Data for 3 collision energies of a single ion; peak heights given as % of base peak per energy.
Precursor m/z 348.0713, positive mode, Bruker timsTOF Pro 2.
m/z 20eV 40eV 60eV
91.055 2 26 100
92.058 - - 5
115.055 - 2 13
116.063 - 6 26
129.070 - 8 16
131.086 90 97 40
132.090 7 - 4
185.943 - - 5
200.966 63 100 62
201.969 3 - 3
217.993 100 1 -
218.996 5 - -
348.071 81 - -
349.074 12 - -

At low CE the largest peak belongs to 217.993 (C6H9BrN3O+); by high CE, 91.055 (C7H7+) is largest.
Q: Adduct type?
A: [M+H]+
Q: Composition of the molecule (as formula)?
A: C16H18BrN3O
Q: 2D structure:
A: CCc1n[nH]c(C(=O)NC2CCc3ccccc3C2)c1Br
